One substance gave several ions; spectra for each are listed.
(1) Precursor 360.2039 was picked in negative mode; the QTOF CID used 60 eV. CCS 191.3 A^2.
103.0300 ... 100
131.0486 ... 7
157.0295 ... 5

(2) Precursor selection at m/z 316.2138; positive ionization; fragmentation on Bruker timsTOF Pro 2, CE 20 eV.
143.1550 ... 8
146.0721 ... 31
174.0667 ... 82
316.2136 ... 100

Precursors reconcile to 315.2057 from 360.2039 as [M+HCOO]-, 315.2065 from 316.2138 as [M+H]+.
formula	C17H25N5O
fragments	from the [M+HCOO]- precursor, 103.0300 C6H3N2-
smiles	CCN1CCCC(CNC(=O)CN(C)c2ccc(C#N)cn2)C1
